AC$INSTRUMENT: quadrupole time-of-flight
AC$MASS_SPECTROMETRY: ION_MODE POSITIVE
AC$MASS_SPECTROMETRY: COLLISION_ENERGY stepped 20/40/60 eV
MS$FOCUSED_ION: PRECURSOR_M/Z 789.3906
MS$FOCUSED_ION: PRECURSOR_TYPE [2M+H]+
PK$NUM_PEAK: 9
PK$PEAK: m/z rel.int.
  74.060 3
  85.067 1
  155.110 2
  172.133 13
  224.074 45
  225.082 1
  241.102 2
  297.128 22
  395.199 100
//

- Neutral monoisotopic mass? 394.1926
- Neutral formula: C20H30N2O4S
- Product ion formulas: 395.199 C20H31N2O4S+; 224.074 C11H14NO2S+; 172.133 C9H18NO2+; 74.060 C3H8NO+
- Assigned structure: CC(NC1CCOC2(CCOCC2)C1)c1cccc(N2CCCS2(=O)=O)c1
- Annotated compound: 2-{3-[1-({1,9-dioxaspiro[5.5]undecan-4-yl}amino)ethyl]phenyl}-1lambda6,2-thiazolidine-1,1-dione
